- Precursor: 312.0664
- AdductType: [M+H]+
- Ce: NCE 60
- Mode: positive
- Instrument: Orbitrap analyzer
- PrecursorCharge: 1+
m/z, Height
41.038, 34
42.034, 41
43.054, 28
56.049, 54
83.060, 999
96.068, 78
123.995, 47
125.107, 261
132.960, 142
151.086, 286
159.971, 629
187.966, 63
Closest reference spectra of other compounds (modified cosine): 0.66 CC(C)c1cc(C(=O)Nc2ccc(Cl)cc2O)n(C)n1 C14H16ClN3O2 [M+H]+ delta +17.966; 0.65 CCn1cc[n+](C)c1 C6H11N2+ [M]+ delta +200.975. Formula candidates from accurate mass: C14H15Cl2N3O (-0.3 ppm), C8H16ClF2NO7 (+2.5 ppm), C12H19ClFNOS2 (+3.4 ppm); 34 CHNOPSFCl formulas within 5 ppm. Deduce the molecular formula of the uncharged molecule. C14H15Cl2N3O. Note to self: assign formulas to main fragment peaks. 187.966 C7H4Cl2NO+; 159.971 C6H4Cl2N+; 151.086 C8H11N2O+; 125.107 C7H13N2+; 123.995 C6H3ClN+; 96.068 C5H8N2+; 83.060 C4H7N2+; 41.038 C3H5+. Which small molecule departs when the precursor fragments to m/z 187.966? C7H12N2. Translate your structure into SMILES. CCCc1cc(C(=O)Nc2cccc(Cl)c2Cl)n(C)n1.
